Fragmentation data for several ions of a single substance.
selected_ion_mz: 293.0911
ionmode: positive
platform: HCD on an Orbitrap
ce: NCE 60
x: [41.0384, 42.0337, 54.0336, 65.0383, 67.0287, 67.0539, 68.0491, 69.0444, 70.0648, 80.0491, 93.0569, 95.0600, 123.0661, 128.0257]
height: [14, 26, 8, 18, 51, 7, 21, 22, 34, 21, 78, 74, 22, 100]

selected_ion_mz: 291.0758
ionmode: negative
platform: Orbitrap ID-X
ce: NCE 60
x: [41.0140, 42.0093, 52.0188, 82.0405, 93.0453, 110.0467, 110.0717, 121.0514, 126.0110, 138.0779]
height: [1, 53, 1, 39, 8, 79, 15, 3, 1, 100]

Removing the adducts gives 292.0838 from 293.0911 as [M+H]+, 292.0831 from 291.0758 as [M-H]-.
Formula: C12H13ClN6O. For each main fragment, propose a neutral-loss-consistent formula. from the [M-H]- precursor, 138.0779 C5H8N5-, 110.0467 C3H4N5-, 93.0453 C5H5N2-. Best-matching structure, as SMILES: O=C(Nc1cccc(Cl)c1)NC1(c2nn[nH]n2)CCC1.
